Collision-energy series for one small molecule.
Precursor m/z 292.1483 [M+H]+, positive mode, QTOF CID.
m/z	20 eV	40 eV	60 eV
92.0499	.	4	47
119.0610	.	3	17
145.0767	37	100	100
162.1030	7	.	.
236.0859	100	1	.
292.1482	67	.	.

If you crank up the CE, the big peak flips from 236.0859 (C11H14N3OS+) to 145.0767 (C9H9N2+).
{"fragments": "236.0859 C11H14N3OS+; 145.0767 C9H9N2+; 119.0610 C7H7N2+", "formula": "C15H21N3OS", "smiles": "CC(NC(=O)CSC(C)(C)C)c1nc2ccccc2[nH]1"}
